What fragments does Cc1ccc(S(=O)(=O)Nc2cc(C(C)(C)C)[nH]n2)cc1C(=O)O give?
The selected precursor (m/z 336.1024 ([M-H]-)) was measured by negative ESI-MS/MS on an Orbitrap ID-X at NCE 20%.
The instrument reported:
strong (>30%): 155.017 336.102
medium (5-30%): 199.006
